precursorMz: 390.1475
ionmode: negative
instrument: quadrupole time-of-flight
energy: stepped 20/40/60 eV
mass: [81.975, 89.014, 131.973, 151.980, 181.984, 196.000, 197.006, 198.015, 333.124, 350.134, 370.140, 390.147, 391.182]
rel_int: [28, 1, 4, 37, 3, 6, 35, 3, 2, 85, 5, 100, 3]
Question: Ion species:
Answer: [M-H]-
Question: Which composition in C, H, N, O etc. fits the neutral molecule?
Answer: C17H24F3N3O2S
Question: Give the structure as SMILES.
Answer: CN(Cc1nc(C(F)(F)F)cs1)C(=O)NC1CCOC2(CCCCC2)C1
